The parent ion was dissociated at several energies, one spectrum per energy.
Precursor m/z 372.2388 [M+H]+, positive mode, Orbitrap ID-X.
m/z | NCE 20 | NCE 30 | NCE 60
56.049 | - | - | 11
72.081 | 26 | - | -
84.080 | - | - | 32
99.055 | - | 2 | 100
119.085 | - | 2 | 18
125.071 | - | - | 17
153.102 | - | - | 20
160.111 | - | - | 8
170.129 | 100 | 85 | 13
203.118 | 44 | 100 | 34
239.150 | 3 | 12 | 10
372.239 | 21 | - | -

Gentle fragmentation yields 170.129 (C8H16N3O+) as the main ion, while stronger fragmentation makes 99.055 (C4H7N2O+) the main ion.
fragments: 239.150 C11H19N4O2+, 203.118 C12H15N2O+, 170.129 C8H16N3O+, 153.102 C8H13N2O+, 125.071 C6H9N2O+, 119.085 C9H11+, 99.055 C4H7N2O+, 84.080 C5H10N+
formula: C20H29N5O2
smiles: O=C(NCCN1CCc2ccccc2C1)N1CCC(N2CCNC2=O)CC1
